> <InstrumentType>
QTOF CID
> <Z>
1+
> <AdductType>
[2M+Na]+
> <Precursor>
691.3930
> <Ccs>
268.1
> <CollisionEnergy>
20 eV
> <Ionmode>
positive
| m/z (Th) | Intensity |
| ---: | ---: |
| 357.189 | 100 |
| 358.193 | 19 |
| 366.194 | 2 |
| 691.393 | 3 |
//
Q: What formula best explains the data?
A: C17H26N4O3
Q: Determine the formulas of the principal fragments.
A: 357.189 C17H26N4NaO3+
